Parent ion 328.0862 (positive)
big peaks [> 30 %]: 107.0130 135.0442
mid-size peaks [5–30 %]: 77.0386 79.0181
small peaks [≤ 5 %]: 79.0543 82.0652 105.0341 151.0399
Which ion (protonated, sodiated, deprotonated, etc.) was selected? [M+H]+
Uncharged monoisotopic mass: 327.0777
Anyone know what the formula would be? C14H17NO6S
Write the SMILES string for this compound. O=C(O)C1CCN(S(=O)(=O)c2ccc3c(c2)OCCO3)CC1
Putative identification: 1-(2,3-dihydro-1,4-benzodioxine-6-sulfonyl)piperidine-4-carboxylic acid
MS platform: Bruker timsTOF Pro 2
Collision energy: 60 eV
Collision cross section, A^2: 168.6
